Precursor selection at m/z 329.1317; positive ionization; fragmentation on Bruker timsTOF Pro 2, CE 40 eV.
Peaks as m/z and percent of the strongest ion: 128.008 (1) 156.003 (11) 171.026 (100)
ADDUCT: [M+H]+
NEUTRAL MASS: 328.1235
FORMULA: C15H18F2N2O4
SMILES: COc1c(F)ccc(F)c1C(=O)N1CCCC(O)(CC(N)=O)C1
